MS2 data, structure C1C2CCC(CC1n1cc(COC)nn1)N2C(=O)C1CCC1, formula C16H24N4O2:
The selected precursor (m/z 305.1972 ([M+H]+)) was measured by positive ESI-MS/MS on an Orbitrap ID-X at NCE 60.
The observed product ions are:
55.054 19 C4H7+
67.054 11 C5H7+
68.049 12 C4H6N+
82.065 3 C5H8N+
91.054 4 C7H7+
93.070 7 C7H9+
108.044 5 C6H6NO+
108.081 3 C7H10N+
110.096 100 C7H12N+
163.123 6
